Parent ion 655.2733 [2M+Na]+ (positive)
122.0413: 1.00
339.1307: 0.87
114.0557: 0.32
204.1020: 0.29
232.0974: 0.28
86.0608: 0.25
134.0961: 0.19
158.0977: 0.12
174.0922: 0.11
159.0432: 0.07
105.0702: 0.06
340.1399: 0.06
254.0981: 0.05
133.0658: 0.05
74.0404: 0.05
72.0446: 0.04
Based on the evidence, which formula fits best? C17H20N2O4
Which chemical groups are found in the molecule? amide; benzene ring; morpholine; furan
Which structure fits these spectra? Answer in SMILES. CCc1ccc2occ(C(=O)N3CCOC(C)C3C(N)=O)c2c1
Instrument: Bruker timsTOF Pro 2
Which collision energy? 60 eV
Collision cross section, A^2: 250.2
